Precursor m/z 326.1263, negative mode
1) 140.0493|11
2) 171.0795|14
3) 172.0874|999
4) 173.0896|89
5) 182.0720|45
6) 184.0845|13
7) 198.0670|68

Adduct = [M-H]-
Neutral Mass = 327.1331
Formula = C16H17N5O3
Precursor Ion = C16H16N5O3-
Fragments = 198.0670 C11H8N3O-; 182.0720 C11H8N3-; 172.0874 C10H10N3-
Smiles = Cc1noc(COCC(=O)Nc2cc(-c3ccccc3C)n[nH]2)n1
Name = 2-[(3-methyl-1,2,4-oxadiazol-5-yl)methoxy]-N-[3-(2-methylphenyl)-1H-pyrazol-5-yl]acetamide
Instrument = Bruker timsTOF Pro 2
Collision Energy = 60 eV
Ccs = 187.2
